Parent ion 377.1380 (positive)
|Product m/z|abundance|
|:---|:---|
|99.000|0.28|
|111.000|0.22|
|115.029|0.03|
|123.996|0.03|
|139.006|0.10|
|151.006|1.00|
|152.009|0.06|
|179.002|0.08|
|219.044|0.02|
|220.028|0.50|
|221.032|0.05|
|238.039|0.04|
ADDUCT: [M+H]+
FORMULA: C18H21ClN4O3
FRAGMENTS: 220.028 C10H7ClN3O+, 111.000 C6H4Cl+
RDBE: 10
SMILES: Cc1nc(C(=O)N2CCCCC2CCC(=O)O)nn1-c1ccccc1Cl
INSTRUMENT: Bruker timsTOF Pro 2
COLLISION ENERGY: 60 eV
CCS: 184.5
